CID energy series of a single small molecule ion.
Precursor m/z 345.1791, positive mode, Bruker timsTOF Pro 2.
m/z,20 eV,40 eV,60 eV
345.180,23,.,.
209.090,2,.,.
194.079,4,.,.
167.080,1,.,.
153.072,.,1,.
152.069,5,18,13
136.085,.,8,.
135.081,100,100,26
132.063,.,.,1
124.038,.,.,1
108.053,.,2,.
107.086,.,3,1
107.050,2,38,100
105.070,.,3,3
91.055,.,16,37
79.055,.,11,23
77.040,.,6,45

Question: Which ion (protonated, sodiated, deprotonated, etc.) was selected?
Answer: [M+H]+
Question: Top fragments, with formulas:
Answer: 152.069 C6H9F3N+
Question: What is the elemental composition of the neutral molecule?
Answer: C17H23F3N2O2
Question: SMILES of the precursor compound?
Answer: CCOc1cccc(CNC2CCC(C(F)(F)F)N(C(C)=O)C2)c1
